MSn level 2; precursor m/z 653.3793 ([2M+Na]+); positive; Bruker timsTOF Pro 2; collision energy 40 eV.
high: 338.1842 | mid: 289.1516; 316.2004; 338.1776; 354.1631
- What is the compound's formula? C18H25N3O2
- For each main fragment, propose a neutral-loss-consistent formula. 338.1842 C18H25N3NaO2+
- Count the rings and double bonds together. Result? 8
